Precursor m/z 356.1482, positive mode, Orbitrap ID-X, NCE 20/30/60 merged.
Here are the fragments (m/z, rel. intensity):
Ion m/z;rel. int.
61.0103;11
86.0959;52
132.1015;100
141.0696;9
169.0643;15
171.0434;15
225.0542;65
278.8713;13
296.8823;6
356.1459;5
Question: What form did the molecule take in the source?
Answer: [M+H]+
Question: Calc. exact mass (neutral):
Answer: 355.1420
Question: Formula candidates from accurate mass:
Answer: C13H26FN3O3S2 (+2.7 ppm), C20H21NO5 (-3.0 ppm), C18H20F3NO3 (+3.9 ppm); 33 CHNOPSFCl formulas within 5 ppm
Question: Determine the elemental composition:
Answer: C20H21NO5
Question: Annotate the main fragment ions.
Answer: 225.0542 C14H9O3+; 169.0643 C12H9O+; 132.1015 C6H14NO2+; 86.0959 C5H12N+
Question: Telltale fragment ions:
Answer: 86.0959 = leucine/isoleucine immonium
Question: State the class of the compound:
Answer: Amino acids, peptides, and analogues
Question: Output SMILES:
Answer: c12oc(=O)c3ccccc3c1ccc(O)c2CNC(CC(C)C)C(=O)O
Question: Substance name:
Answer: N-[(3-HYDROXY-6-OXO-6H-BENZO[C]CHROMEN-4-YL)METHYL]-L-LEUCINE
